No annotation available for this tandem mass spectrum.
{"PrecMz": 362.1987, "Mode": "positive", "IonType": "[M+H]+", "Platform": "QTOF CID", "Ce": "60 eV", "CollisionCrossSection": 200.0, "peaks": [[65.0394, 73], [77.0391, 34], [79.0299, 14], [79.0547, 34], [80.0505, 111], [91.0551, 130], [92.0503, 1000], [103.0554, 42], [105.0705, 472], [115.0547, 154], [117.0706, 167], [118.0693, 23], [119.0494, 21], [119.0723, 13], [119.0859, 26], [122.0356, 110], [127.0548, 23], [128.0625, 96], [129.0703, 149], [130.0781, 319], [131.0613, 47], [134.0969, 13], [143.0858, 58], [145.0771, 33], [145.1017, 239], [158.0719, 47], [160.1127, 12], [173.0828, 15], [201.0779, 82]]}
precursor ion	C21H24N5O+
fragments	130.0781 C10H10+, 105.0705 C8H9+, 92.0503 C6H6N+
formula	C21H23N5O
rdbe	13
groups	urea, benzene ring, pyridine, pyrrolidine, pyrazole
smiles	Cc1cccc(C2CCN(C(=O)Nc3ccn(Cc4ccncc4)n3)C2)c1
